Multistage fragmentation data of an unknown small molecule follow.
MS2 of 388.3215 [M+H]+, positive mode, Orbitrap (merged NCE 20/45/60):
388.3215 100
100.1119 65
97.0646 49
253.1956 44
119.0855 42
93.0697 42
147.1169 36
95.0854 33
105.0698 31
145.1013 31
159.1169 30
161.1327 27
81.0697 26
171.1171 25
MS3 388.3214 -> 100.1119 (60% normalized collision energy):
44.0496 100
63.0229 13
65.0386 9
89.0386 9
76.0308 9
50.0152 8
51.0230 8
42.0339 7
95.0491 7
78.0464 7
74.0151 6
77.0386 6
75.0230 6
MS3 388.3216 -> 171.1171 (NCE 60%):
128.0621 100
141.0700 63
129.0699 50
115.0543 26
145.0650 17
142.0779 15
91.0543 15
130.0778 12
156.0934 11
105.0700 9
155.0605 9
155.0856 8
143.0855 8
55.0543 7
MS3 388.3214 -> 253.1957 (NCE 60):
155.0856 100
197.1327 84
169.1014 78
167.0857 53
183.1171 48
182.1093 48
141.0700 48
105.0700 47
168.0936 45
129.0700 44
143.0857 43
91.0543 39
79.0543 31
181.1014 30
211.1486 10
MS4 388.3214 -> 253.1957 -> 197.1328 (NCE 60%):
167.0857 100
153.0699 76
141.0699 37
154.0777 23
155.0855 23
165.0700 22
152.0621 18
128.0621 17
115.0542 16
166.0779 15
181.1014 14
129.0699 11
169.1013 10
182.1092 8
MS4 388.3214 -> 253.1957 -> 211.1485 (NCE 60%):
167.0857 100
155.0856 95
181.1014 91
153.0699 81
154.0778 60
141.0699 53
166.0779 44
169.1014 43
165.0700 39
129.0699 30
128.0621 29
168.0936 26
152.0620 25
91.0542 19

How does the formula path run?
C25H42NO2+ -(C19H28O2)-> C6H14N+
C25H42NO2+ -(C12H27NO2)-> C13H15+
C25H42NO2+ -(C6H17NO2)-> C19H25+ -(C4H8)-> C15H17+
C25H42NO2+ -(C6H17NO2)-> C19H25+ -(C3H6)-> C16H19+
formula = C25H41NO2
smiles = CCN(CC)CCOC1CCC2(C)C(=CCC3C4CCC(=O)C4(C)CCC32)C1
